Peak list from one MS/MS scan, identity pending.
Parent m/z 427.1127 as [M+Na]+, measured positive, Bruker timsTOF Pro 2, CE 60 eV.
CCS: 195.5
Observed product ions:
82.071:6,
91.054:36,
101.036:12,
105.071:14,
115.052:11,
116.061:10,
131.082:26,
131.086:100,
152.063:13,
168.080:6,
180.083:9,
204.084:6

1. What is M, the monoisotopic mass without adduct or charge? 404.1228
2. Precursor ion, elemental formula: C20H24N2NaO3S2+
3. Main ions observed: 131.086 C10H11+, 105.071 C8H9+, 91.054 C7H7+
4. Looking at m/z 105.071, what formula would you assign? C8H9+
5. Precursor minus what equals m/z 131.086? C10H13N2NaO3S2
6. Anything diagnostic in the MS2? 91.054 = benzyl/tropylium
7. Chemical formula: C20H24N2O3S2
8. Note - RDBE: 10
9. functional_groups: amide, sulfonamide, benzene ring, piperidine, thiophene
10. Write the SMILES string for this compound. O=C(NC1CCCc2ccccc21)c1sccc1S(=O)(=O)N1CCCCC1
